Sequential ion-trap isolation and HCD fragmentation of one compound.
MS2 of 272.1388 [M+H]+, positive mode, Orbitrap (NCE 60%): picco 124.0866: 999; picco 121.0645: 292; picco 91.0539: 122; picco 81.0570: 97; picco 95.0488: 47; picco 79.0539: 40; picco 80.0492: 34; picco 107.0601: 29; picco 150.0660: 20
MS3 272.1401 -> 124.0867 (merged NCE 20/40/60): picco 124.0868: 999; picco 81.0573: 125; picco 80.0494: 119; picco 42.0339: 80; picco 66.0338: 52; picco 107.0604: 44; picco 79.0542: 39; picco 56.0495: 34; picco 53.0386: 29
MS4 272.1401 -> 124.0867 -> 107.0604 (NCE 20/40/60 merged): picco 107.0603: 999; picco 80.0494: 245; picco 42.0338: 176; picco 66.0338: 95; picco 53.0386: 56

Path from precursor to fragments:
C15H18N3O2+ -(C9H8O2)-> C6H10N3+ -(H3N)-> C6H7N2+
Formula	C15H17N3O2
Smiles	COc1cccc(CC(=O)Nc2cc(C)c(C)nn2)c1
